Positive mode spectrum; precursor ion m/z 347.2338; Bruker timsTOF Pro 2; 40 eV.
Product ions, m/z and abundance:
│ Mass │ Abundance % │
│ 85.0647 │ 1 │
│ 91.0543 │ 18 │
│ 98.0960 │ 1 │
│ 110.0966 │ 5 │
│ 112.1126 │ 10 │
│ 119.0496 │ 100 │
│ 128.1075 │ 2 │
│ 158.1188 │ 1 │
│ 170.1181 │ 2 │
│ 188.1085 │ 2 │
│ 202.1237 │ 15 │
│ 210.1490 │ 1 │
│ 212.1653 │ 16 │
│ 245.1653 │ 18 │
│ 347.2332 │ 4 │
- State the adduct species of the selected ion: [M+H]+
- What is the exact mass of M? 346.2256
- Determine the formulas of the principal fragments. 245.1653 C15H21N2O+; 212.1653 C12H22NO2+; 202.1237 C13H16NO+; 119.0496 C8H7O+; 91.0543 C7H7+
- Suggest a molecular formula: C20H30N2O3
- Compound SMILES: Cc1ccccc1C(=O)NC1CCN(CCOCC2CCCO2)CC1
